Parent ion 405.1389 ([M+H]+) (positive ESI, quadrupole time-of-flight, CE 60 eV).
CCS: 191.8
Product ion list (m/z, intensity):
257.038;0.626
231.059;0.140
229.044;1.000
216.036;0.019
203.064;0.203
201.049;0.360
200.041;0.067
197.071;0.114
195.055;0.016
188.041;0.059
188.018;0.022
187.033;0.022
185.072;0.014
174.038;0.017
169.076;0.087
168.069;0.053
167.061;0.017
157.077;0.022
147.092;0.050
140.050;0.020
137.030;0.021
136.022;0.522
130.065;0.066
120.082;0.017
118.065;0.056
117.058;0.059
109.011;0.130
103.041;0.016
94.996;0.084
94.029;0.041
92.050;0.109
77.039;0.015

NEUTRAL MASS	404.1307
PRECURSOR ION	C22H21N4O2S+
FRAGMENTS	231.059 C12H11N2OS+, 229.044 C12H9N2OS+, 203.064 C11H11N2S+, 201.049 C11H9N2S+, 92.050 C6H6N+
FORMULA	C22H20N4O2S
RDBE	15
GROUPS	amide; pyridine; pyrrolidine; furan; thiophene; pyrimidine
SMILES	Cc1nc(-c2ccco2)nc2sc(C(=O)N3CCCC3c3cccnc3)c(C)c12
NAME	3-{1-[2-(furan-2-yl)-4,5-dimethylthieno[2,3-d]pyrimidine-6-carbonyl]pyrrolidin-2-yl}pyridine
